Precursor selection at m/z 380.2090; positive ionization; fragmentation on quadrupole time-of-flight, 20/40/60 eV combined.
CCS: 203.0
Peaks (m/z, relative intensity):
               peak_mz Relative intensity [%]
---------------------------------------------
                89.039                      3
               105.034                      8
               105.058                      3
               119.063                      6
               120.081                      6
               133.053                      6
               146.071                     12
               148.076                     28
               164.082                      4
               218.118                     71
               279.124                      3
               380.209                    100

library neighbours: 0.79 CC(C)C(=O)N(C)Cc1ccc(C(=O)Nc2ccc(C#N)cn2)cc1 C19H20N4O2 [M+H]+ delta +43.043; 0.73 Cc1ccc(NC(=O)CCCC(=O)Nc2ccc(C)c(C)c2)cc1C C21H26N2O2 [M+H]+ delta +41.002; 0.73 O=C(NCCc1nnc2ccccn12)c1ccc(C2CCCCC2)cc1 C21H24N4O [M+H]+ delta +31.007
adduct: [M+H]+
candidate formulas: C13H27ClFN9O (+1.6 ppm), C21H25N5O2 (+2.4 ppm), C14H30N5O5P (+8.6 ppm); 43 CHNOPSFCl formulas within 10 ppm
formula: C21H25N5O2
diagnostic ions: 105.034 = benzoyl
smiles: Cc1[nH]c2ncnc(NC(=O)c3ccc(CN(C)C(=O)C(C)C)cc3)c2c1C
name: N-{5,6-dimethyl-7H-pyrrolo[2,3-d]pyrimidin-4-yl}-4-[(N,2-dimethylpropanamido)methyl]benzamide
